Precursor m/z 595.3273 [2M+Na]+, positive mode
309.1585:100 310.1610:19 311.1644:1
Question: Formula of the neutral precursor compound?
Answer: C17H22N2O2
Question: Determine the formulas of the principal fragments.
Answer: 309.1585 C17H22N2NaO2+
Question: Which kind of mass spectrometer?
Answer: Bruker timsTOF Pro 2
Question: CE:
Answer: 20/40/60 eV combined
Question: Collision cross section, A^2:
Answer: 230.8
